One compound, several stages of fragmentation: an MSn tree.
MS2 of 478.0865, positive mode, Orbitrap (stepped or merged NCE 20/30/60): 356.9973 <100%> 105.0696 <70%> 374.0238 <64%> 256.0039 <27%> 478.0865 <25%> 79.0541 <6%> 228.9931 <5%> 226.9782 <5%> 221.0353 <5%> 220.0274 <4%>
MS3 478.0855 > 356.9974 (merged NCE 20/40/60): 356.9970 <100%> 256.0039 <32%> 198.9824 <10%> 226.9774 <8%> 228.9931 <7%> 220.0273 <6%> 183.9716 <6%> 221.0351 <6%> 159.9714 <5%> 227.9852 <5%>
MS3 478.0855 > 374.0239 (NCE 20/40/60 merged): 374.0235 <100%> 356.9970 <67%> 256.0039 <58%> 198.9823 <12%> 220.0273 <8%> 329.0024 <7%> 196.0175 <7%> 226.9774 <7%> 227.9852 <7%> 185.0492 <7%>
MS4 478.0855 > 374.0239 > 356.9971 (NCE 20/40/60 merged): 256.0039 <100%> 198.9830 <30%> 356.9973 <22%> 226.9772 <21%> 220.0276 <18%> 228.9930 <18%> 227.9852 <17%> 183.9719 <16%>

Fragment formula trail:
C21H22Cl2N5O2S+ -(C8H11N)-> C13H11Cl2N4O2S+
C21H22Cl2N5O2S+ -(C8H8)-> C13H14Cl2N5O2S+ -(H3N)-> C13H11Cl2N4O2S+
1. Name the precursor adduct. [M+H]+
2. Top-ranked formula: C21H21Cl2N5O2S
3. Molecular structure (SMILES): c1(Cl)ccc(NC(=O)Cc2nnc(SCC(=O)NC(C)c3ccccc3)n2C)cc1Cl
